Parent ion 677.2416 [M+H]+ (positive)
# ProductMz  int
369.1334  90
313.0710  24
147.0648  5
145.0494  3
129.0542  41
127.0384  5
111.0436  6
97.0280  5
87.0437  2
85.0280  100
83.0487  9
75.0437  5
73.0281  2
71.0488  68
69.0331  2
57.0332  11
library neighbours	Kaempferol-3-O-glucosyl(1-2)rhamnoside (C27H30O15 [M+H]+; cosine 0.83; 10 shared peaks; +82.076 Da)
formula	C33H40O15
fragments	369.1334 C21H21O6+, 85.0280 C4H5O2+, 71.0488 C4H7O+
np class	Shikimates and Phenylpropanoids; Flavonoids
smiles	COc1ccc(-c2oc3c(CC=C(C)C)c(O)cc(O)c3c(=O)c2OC2OC(C)C(O)C(O)C2OC2OC(CO)C(O)C(O)C2O)cc1
name	Sagittatoside A
instrument	Orbitrap ID-X
collision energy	NCE 30
